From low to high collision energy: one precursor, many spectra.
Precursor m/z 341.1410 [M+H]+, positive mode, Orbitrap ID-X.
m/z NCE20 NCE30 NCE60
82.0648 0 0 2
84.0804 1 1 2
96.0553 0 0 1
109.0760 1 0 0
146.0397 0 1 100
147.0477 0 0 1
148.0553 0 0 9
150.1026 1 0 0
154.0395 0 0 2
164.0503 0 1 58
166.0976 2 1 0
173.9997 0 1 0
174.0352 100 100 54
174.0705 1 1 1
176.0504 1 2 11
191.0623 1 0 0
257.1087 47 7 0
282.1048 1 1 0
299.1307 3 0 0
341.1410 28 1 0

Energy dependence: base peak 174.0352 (C10H5FNO+) at low CE -> 146.0397 (C9H5FN+) at high CE.
Assigned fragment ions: 257.1087 C15H14FN2O+, 176.0504 C10H7FNO+, 174.0352 C10H5FNO+, 146.0397 C9H5FN+. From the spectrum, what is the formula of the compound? C18H17FN4O2. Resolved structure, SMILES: Cc1nc(C2CCCCN2C(=O)c2cnc3ccc(F)cc3c2)no1.
